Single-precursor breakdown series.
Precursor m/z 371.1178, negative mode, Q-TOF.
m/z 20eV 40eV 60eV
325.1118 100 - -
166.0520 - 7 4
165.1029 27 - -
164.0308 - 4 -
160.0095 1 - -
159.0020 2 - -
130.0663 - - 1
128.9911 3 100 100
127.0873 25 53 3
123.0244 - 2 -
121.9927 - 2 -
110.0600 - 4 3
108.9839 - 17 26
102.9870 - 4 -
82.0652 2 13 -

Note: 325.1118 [C16H19ClFN2O2-] is the top peak at low CE, replaced by 128.9911 [C6H3ClF-] once the energy is high.
1. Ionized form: [M+HCOO]-
2. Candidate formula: C16H20ClFN2O2
3. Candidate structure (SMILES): c1(Cl)ccc(C2OCCC2NC(C)C(=O)NCC=C)cc1F
